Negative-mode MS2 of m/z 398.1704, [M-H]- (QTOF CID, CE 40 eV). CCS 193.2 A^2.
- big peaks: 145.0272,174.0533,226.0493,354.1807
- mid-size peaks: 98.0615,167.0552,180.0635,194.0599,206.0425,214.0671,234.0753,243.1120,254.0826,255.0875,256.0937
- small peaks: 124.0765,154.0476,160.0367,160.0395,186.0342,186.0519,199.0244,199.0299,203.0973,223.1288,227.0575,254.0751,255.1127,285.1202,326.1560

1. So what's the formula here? C19H24F3N3O3
2. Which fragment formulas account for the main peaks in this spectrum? 226.0493 C11H7F3NO-, 174.0533 C8H7F3N-, 145.0272 C7H4F3-
3. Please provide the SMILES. O=C(NCc1cc(C(F)(F)F)ccc1N1CCN(C)CC1)C1(C(=O)O)CCC1
